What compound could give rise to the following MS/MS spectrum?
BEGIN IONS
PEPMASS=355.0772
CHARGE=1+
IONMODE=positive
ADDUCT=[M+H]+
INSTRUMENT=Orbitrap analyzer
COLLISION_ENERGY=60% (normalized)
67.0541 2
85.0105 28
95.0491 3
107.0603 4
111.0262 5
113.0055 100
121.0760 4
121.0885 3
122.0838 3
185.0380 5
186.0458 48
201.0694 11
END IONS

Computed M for [M+H]+: 355.0772 - 1.0073 = 354.0699
How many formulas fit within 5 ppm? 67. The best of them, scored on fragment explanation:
C16H11FN6OS 0.0 ppm, 100%
C10H19ClN6O2S2 -0.1 ppm, 100%
C15H18N2O4S2 -2.5 ppm, 100%
Equal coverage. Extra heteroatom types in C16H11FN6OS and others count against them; C15H18N2O4S2 stands (-2.5 ppm, RDBE 8).
Peak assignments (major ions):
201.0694 C8H13N2O2S+, loss of C7H6O2S
186.0458 C7H10N2O2S+, loss of C8H9O2S
113.0055 C5H5OS+, loss of C10H14N2O3S
111.0262 C6H7S+, loss of C9H12N2O4S
85.0105 C4H5S+, loss of C11H14N2O4S
Fragment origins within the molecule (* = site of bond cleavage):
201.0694 *NS(=O)(=O)c1cccc(N(C)C)c1
111.0262 *CC(*)c1cccs1
85.0105 *c1cccs1
Final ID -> CN(C)c1cccc(S(=O)(=O)NC(CC(=O)O)c2cccs2)c1 | C15H18N2O4S2
